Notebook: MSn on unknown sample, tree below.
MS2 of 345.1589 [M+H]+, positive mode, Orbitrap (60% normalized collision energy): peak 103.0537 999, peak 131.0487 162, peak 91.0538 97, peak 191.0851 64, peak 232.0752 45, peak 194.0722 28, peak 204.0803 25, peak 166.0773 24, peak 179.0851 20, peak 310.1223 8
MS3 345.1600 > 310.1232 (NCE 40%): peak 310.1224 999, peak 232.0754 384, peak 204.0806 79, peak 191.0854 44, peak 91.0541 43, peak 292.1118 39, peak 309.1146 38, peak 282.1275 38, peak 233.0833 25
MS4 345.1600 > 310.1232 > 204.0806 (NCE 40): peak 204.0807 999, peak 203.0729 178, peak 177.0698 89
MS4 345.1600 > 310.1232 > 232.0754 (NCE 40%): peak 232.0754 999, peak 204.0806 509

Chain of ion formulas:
C22H21N2O2+ -(H5NO)-> C22H16NO+ -(C7H6O)-> C15H10N+
C22H21N2O2+ -(H5NO)-> C22H16NO+ -(C6H6)-> C16H10NO+
formula	C22H20N2O2
smiles	NC(=O)c1ccccc1NC(=O)c1ccccc1CCc1ccccc1
